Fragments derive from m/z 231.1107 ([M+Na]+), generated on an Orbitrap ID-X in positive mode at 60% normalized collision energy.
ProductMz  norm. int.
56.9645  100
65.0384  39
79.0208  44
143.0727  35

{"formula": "C11H16N2O2", "smiles": "n1(C2CCCCC2)nc(C(=O)O)cc1C"}
